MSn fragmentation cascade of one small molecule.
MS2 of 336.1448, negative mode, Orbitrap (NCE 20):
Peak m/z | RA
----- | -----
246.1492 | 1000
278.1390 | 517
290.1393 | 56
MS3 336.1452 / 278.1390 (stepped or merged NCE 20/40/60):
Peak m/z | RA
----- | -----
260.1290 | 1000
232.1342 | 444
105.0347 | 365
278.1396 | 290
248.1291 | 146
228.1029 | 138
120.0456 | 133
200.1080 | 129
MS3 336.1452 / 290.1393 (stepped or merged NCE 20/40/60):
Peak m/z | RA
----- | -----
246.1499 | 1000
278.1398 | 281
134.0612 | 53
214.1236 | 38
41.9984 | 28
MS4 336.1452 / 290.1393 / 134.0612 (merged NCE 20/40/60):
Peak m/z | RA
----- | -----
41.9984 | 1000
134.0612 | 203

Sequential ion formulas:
C17H22NO6-, minus C2H2O2 gives C15H20NO4-
C17H22NO6-, minus CH2O2 gives C16H20NO4-, minus C8H12O3 gives C8H8NO-
Precursor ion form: [M+HCOO]-
Identify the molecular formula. C16H21NO4
SMILES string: COC1CCCCC1NC(=O)c1cccc(CC(=O)O)c1
